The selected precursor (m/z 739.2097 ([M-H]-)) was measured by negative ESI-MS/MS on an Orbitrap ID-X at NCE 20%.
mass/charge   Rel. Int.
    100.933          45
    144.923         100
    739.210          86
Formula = C33H40O19
